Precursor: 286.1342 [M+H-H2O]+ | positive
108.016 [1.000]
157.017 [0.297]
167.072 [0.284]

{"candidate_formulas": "C19H17N3O (+1.1 ppm), C9H15F2N9O (+2.4 ppm), C7H20F2N7O2P (-3.1 ppm), C10H23ClFN3O4 (+4.5 ppm); 15 CHNOPSFCl formulas within 5 ppm", "formula": "C19H17N3O", "smiles": "Nc1ccccc1C(=O)Nc1ccc(Nc2ccccc2)cc1", "name": "2-amino-N-(4-anilinophenyl)benzamide", "instrument": "Orbitrap ID-X", "collision_energy": "NCE 60"}
